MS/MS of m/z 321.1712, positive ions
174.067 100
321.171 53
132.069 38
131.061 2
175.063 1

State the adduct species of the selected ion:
[M+H]+
Candidate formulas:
C19H20N4O (+0.7 ppm), C16H21FN4O2 (-2.9 ppm), C13H22F2N4O3 (-6.5 ppm), C12H25N4O4P (+8.1 ppm); 30 CHNOPSFCl formulas within 10 ppm
Which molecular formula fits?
C19H20N4O
Proposed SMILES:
CC1Cc2ccccc2CN1C(=O)NCc1ccn2ccnc2c1
Which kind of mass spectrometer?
Bruker timsTOF Pro 2
Collision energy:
stepped 20/40/60 eV
CCS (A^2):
266.2
